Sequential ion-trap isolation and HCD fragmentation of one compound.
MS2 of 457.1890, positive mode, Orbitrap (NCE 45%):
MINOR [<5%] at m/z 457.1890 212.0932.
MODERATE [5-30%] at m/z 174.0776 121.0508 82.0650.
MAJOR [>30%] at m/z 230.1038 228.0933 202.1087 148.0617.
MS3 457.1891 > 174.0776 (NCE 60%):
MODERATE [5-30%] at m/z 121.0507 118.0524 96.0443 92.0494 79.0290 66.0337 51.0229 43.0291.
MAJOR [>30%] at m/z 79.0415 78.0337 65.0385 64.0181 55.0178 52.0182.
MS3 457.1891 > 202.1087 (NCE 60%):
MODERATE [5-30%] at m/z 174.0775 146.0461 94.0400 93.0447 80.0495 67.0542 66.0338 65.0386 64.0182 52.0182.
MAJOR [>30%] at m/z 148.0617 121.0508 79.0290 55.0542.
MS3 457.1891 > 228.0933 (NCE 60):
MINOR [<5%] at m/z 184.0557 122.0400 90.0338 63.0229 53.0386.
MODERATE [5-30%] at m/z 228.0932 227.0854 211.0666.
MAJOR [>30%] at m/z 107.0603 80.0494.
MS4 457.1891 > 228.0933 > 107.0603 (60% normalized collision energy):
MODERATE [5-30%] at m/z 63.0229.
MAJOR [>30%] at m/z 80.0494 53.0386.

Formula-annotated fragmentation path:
C24H22FN8O+ -(C16H14FN3O)-> C8H8N5+
C24H22FN8O+ -(C14H10FN3O)-> C10H12N5+
C24H22FN8O+ -(C11H11N5O)-> C13H11FN3+ -(C7H4FN)-> C6H7N2+
Q: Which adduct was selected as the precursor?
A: [M+H]+
Q: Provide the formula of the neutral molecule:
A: C24H21FN8O
Q: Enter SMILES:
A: O=C(Nc1ccc2nc(-c3cccc(F)c3)[nH]c2c1)C1CCN(c2ccc3nncn3n2)CC1
